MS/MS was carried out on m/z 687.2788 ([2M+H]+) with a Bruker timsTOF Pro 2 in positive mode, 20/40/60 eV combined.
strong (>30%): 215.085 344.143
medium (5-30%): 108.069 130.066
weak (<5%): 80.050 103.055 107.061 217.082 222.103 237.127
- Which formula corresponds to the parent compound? C18H21N3O2S
- SMILES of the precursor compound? CC(Nc1cccc(NS(=O)(=O)CCC)c1)c1cccc(C#N)c1
